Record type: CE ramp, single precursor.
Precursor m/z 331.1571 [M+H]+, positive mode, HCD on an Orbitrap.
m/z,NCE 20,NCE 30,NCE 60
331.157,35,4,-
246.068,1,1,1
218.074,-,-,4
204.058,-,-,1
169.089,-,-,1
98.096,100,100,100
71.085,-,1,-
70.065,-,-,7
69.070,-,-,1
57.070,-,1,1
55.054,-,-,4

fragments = 98.096 C6H12N+
formula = C19H23ClN2O
smiles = n1(-c2ccc(Cl)cc2)c(C)cc(C(=O)CN2CCCCC2)c1C
